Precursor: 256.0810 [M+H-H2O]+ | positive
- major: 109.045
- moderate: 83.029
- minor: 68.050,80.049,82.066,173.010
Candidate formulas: C12H16FNO3S (+2.9 ppm), C12H19NO2S2 (-5.2 ppm), C6H17FN5O2PS (+6.7 ppm); 25 CHNOPSFCl formulas within 10 ppm
Candidate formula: C12H16FNO3S
What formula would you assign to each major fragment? 109.045 C7H6F+
Anyone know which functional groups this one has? alcohol; sulfonamide; benzene ring; piperidine; aryl fluoride
Write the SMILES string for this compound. Cc1cc(F)ccc1S(=O)(=O)N1CCC(O)CC1
Instrument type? Bruker timsTOF Pro 2
CE: 40 eV
CCS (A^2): 148.4
